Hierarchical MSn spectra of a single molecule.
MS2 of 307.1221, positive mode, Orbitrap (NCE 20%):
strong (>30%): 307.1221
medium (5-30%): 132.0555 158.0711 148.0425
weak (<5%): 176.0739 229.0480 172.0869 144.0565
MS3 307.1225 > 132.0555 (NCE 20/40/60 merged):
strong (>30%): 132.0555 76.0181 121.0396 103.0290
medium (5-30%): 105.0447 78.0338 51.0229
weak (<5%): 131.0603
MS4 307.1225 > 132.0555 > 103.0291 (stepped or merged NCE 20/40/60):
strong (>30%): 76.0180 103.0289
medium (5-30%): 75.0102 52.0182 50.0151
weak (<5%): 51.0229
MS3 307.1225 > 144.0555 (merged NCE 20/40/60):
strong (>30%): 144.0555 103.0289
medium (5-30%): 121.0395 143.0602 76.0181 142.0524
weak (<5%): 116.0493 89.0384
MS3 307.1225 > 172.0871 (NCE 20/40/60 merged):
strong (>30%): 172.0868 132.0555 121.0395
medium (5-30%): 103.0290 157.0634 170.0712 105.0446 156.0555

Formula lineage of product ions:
C14H19N4O2S+ -(C7H13NO2S)-> C7H6N3+ -(CH3N)-> C6H3N2+
C14H19N4O2S+ -(C6H13NO2S)-> C8H6N3+
C14H19N4O2S+ -(C4H9NO2S)-> C10H10N3+
ADDUCT: [M+H]+
FORMULA: C14H18N4O2S
SMILES: CN(CC1CN(c2cccc(C#N)n2)C1)S(=O)(=O)C1CC1
